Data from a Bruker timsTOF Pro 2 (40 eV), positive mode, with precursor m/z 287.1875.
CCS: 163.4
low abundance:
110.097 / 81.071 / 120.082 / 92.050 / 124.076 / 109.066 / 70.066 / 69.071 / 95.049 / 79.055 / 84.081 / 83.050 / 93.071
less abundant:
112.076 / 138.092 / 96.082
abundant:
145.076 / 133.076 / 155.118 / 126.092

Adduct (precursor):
[M+H]+
Molecular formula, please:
C16H22N4O
What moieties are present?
amide; tertiary amine; pyridine; piperidine; imidazole
Annotation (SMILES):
Cc1cccn2c(CN3CCCC(CC(N)=O)C3)cnc12
